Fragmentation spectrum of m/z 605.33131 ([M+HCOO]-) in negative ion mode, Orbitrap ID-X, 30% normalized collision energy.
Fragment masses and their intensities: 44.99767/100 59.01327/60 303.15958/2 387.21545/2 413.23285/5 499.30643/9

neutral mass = 560.3349
formula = C32H48O8
fragments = 499.30643 C30H43O6-, 59.01327 C2H3O2-, 44.99767 CHO2-
class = Steroids and steroid derivatives
name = CUCURBITACIN Q1
smiles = CC(=O)OC(C)(C)C=CC(=O)C(C)(O)C1C(O)CC2(C)C3CC=C4C(CC(O)C(O)C4(C)C)C3(C)C(=O)CC12C
main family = Elaeocarpaceae
